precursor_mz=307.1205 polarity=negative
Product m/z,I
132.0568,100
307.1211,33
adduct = [M-H]-
formula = C17H16N4O2
fragments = 132.0568 C7H6N3-
groups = amide, benzene ring, imidazole
smiles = C(Cc1ccc(C(N)=O)cc1)C(=O)Nc1nc2ccccc2[nH]1
name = 4-{2-[(1H-1,3-benzodiazol-2-yl)carbamoyl]ethyl}benzamide
instrument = Bruker timsTOF Pro 2
collision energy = stepped 20/40/60 eV
ccs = 166.5
